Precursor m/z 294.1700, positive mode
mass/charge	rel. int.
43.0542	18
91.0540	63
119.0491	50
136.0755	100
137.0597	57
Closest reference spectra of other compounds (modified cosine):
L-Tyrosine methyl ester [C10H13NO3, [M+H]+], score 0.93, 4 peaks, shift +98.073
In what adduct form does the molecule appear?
[M+H]+
Formulas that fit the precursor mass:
C16H23NO4 (+0.1 ppm), C14H25F2NOS (+0.8 ppm), C10H24N5O3P (+3.6 ppm); 9 CHNOPSFCl formulas within 5 ppm
Neutral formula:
C16H23NO4
Loss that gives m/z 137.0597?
C8H15NO2
Structurally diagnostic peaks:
136.0755 = tyrosine immonium; 91.0540 = benzyl/tropylium
Structure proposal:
CCCCCC(=O)NC(Cc1ccc(O)cc1)C(=O)OC
Which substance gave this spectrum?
Defensamide
MS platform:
Orbitrap ID-X
Energy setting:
NCE 60%
